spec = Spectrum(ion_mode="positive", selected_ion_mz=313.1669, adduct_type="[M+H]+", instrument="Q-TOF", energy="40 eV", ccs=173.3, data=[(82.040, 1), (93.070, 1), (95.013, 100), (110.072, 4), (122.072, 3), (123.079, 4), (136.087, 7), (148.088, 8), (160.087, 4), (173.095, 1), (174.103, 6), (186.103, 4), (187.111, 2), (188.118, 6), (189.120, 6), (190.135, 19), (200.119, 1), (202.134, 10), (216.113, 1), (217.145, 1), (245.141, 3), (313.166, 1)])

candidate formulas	C12H23F3N4S (+0.2 ppm), C17H20N4O2 (+3.2 ppm), C13H25FO7 (+3.8 ppm), C14H24ClF3N2 (+5.2 ppm), C10H25FN6S2 (+9.6 ppm); 31 CHNOPSFCl formulas within 10 ppm
formula	C17H20N4O2
fragments	202.134 C12H16N3+, 190.135 C11H16N3+, 148.088 C8H10N3+, 136.087 C7H10N3+, 95.013 C5H3O2+
smiles	O=C(c1ccco1)N1CC(c2nc(C3CC3)n[nH]2)C(C2CC2)C1
